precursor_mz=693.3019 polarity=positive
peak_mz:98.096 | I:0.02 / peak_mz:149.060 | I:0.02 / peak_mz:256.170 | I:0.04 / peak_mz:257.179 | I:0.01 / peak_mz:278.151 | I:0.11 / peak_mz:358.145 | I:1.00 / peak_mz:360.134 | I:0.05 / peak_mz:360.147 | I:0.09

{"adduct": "[2M+Na]+", "formula": "C18H25NO3S", "groups": "amide; sulfone; benzene ring", "smiles": "C1CCC(S(C)(=O)=O)CC1NC(=O)C1CCCc2ccccc21", "instrument": "Bruker timsTOF Pro 2", "collision_energy": "60 eV", "ccs": "258.4"}
